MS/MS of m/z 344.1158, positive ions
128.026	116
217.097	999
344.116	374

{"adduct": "[M+H]+", "neutral_mass": "343.1088", "formula": "C18H18ClN3O2", "fragments": "217.097 C12H13N2O2+; 128.026 C6H7ClN+", "smiles": "c1cccc(Cl)c1NC(=O)Nc1cccc(N2CCCCC2=O)c1", "instrument": "Orbitrap ID-X", "collision_energy": "NCE 20%"}
